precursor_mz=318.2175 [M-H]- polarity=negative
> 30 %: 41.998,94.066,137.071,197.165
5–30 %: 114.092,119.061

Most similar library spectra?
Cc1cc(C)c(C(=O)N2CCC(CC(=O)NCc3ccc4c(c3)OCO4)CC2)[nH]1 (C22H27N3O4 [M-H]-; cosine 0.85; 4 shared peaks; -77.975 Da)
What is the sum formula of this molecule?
C18H29N3O2
Suggested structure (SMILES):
CCCCNC(=O)CC1CCN(C(=O)c2[nH]c(C)cc2C)CC1
State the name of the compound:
N-butyl-2-[1-(3,5-dimethyl-1H-pyrrole-2-carbonyl)piperidin-4-yl]acetamide
Instrument:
Orbitrap ID-X
Collision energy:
60% (normalized)
